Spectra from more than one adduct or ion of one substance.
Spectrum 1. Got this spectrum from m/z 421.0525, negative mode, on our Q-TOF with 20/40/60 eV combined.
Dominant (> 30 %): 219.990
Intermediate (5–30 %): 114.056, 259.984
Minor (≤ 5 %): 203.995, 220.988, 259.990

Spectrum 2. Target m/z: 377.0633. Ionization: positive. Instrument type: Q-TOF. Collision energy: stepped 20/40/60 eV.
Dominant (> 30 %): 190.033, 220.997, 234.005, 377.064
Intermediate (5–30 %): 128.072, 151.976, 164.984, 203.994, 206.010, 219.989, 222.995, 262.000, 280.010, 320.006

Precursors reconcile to 376.0543 from 421.0525 as [M+HCOO]-, 376.0560 from 377.0633 as [M+H]+.
- Which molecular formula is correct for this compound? C17H16N2O4S2
- Assign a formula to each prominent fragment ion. from the [M+H]+ precursor, 280.010 C12H10NO3S2+, 234.005 C11H8NOS2+, 220.997 C10H7NOS2+, 219.989 C10H6NOS2+, 128.072 C6H10NO2+
- Best-matching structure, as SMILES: c12ccsc1c1nc(C)sc1cc2OCC(=O)OCC(=O)NC1CC1
